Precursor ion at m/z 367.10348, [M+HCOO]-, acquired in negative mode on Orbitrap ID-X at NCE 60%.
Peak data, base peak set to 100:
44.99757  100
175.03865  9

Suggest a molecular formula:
C16H18O7
Please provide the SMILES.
Cc1cc(=O)oc2cc(OC3OC(C)C(O)C(O)C3O)ccc12
